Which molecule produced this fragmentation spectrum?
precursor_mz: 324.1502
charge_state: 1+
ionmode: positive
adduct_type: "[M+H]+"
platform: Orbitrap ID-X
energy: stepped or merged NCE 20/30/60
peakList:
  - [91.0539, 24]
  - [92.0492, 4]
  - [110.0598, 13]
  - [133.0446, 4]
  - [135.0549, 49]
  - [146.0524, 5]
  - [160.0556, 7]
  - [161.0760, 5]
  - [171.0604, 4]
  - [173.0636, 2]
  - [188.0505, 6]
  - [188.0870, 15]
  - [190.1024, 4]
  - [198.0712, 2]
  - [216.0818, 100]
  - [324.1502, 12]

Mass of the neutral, [M+H]+ basis: 324.1502 - 1.0073 = 323.1429 Da
Formula: C19H18FN3O, -1.4 ppm, RDBE 12 (one of 18 candidates at 5 ppm).
The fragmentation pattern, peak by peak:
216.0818 C13H11FNO+, loss of C6H8N2
190.1024 C12H13FN+, loss of C7H6N2O
188.0870 C12H11FN+, loss of C7H8N2O
188.0505 C11H7FNO+, loss of C8H12N2
171.0604 C12H8F+, loss of C7H11N3O
160.0556 C10H7FN+, loss of C9H12N2O
135.0549 C7H7N2O+, loss of C12H12FN
92.0492 C6H6N+, loss of C13H13FN2O
Product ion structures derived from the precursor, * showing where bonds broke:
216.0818 *C(=O)c1cc(-c2ccc(F)cc2)cn1CC
190.1024 *c1cc(-c2ccc(F)cc2)cn1CC
188.0870 *c1cc(-c2ccc(F)cc2)cn1CC
188.0505 *C(=O)c1cc(-c2ccc(F)cc2)cn1*
The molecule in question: 1-ETHYL-4-(4-FLUOROPHENYL)-N-[(PYRIDIN-2-YL)METHYL]-1H-PYRROLE-2-CARBOXAMIDE (C19H18FN3O), SMILES c1cc(F)ccc1-c1cc(C(=O)NCc2ccccn2)n(CC)c1.
